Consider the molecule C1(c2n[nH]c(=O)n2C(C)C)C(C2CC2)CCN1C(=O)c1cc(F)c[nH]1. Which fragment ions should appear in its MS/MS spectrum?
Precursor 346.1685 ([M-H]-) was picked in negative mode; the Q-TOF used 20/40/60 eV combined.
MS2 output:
[84.0246 / 7% = C4H3FN-; 109.0206 / 3% = C5H2FN2-; 126.0667 / 9% = C5H8N3O-; 127.0311 / 61% = C5H4FN2O-; 164.0832 / 7% = C8H10N3O-; 218.1296 / 3% = C12H16N3O-; 219.0936 / 21% = C12H12FN2O-; 346.1684 / 100% = C17H21FN5O2-]
